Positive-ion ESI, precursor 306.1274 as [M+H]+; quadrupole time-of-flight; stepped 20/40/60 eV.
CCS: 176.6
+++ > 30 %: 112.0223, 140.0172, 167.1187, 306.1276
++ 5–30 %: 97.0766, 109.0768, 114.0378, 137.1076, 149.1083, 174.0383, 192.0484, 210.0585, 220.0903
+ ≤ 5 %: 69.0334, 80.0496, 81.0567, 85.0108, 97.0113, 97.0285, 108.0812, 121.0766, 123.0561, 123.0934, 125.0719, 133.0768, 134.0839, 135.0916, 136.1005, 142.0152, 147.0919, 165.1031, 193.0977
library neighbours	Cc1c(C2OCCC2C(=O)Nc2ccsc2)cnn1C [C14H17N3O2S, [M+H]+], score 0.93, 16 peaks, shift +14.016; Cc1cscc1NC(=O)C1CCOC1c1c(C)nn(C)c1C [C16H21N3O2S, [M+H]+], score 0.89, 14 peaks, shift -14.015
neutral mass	305.1198
formula	C15H19N3O2S
fragments	192.0484 C10H10NOS+; 167.1187 C9H15N2O+; 149.1083 C9H13N2+; 140.0172 C6H6NOS+; 114.0378 C5H8NS+; 112.0223 C5H6NS+; 109.0768 C6H9N2+; 97.0766 C5H9N2+
rdbe	8
smiles	Cc1cscc1NC(=O)C1CCOC1c1cnn(C)c1C
